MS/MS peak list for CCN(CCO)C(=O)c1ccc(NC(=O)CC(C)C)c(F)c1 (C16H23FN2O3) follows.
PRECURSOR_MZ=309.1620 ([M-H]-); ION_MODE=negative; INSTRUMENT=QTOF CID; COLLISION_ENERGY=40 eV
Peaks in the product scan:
strong (>30%): 174.0927
medium (5-30%): 229.0978 289.1560 173.0850 158.0623 257.1309 131.0376
weak (<5%): 245.1296 228.0883 187.1009
Ion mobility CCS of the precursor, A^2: 182.9
